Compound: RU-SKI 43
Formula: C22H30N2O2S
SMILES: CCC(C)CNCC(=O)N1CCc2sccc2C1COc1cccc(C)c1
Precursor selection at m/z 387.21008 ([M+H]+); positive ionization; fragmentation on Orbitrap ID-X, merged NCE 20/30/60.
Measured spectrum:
44.04937 49 C2H6N+
71.08527 13 C5H11+
100.11183 80 C6H14N+
123.02619 22 C7H7S+
133.06464 19 C9H9O+
135.02626 18 C8H7S+
136.03407 13 C8H8S+
145.06472 6 C10H9O+
152.05275 32 C8H10NS+
243.08428 9 C15H15OS+
260.11051 100 C15H18NOS+
387.20995 56 C22H31N2O2S+
